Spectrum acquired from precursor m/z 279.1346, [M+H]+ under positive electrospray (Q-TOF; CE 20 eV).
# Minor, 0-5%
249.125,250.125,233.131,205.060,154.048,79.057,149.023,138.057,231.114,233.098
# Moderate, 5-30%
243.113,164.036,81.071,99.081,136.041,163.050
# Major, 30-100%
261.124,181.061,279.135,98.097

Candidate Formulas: C14H18N2O4 (+2.4 ppm), C13H23ClO4 (-4.2 ppm), C9H19ClN6O2 (+5.5 ppm), C12H15FN6O (-6.5 ppm), C11H22N2O4S (-9.7 ppm); 20 CHNOPSFCl formulas within 10 ppm
Formula: C14H18N2O4
Groups: carboxylic acid; amide; pyridine
Smiles: Cc1nc(C(=O)NC2CCOC2(C)C)ccc1C(=O)O
